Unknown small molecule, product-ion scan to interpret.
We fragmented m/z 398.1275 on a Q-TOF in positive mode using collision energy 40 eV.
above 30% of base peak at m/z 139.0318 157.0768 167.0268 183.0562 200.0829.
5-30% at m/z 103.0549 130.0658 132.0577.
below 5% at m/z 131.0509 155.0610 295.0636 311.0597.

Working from [M+H]+: M = 398.1275 - 1.0073 = 397.1202 Da.
Taking C21H20ClN3O3 from the 151 candidates at 10 ppm (+2.3 ppm error, RDBE 13).
Fragment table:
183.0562 C11H7N2O+, loss of C10H14ClNO2
167.0268 C9H8ClO+, loss of C12H13N3O2
157.0768 C10H9N2+, loss of C11H12ClNO3
155.0610 C10H7N2+, loss of C11H14ClNO3
139.0318 C8H8Cl+, loss of C13H13N3O3
130.0658 C9H8N+, loss of C12H13ClN2O3
103.0549 C8H7+, loss of C13H14ClN3O3
Fragment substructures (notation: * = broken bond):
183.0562 *Cc1c(C(*)=O)cnn1-c1ccccc1
167.0268 *C1CCOc2c(Cl)cccc21
157.0768 *Cc1c(*)cnn1-c1ccccc1
155.0610 *Cc1c(*)cnn1-c1ccccc1
Which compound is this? N-(8-chloro-3,4-dihydro-2H-1-benzopyran-4-yl)-5-(methoxymethyl)-1-phenyl-1H-pyrazole-4-carboxamide, C21H20ClN3O3, SMILES COCc1c(C(=O)NC2CCOc3c(Cl)cccc32)cnn1-c1ccccc1.
